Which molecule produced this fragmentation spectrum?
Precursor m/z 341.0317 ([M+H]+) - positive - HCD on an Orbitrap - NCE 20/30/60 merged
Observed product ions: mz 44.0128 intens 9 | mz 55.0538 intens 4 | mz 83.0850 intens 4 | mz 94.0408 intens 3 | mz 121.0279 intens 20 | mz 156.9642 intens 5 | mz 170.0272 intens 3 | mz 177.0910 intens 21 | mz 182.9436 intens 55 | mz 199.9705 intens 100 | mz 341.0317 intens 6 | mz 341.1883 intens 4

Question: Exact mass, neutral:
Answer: 340.0245
Question: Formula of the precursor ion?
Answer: C14H18BrN2OS+
Question: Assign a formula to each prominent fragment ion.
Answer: 199.9705 C7H7BrNO+; 182.9436 C7H4BrO+; 44.0128 CH2NO+
Question: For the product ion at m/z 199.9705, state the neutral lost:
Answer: C7H11NS
Question: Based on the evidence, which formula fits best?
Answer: C14H17BrN2OS
Question: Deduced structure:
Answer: O=C(NC(=S)NC1CCCCC1)c1ccccc1Br
